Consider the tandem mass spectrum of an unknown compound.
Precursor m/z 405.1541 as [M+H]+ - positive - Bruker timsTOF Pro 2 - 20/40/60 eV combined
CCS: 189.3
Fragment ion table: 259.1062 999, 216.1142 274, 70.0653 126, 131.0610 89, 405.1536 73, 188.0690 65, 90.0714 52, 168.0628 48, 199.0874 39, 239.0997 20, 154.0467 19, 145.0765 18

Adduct [M+H]+ -> M = 405.1541 - 1.0073 = 404.1468 Da
Within 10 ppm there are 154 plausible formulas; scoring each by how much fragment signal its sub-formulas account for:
C15H17FN10O3 -0.2 ppm, 100%
C13H19F3N10S +0.3 ppm, 100%
C17H20F4N4O3 -0.8 ppm, 100%
C20H19F3N4O2 +2.0 ppm, 100%
No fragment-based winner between C20H19F3N4O2 and C15H17FN10O3; C20H19F3N4O2 is assigned (+2.0 ppm, RDBE 12).
The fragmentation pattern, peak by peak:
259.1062 C12H14F3N2O+, loss of C8H6N2O
70.0653 C4H8N+, loss of C16H12F3N3O2
Portions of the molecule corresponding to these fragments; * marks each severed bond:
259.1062 *C(C)N(C)CC(=O)Nc1ccccc1C(F)(F)F
70.0653 *CN(C)C(*)C
Output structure CC(C(=O)Nc1ccccc1C#N)N(C)CC(=O)Nc1ccccc1C(F)(F)F, formula C20H19F3N4O2.
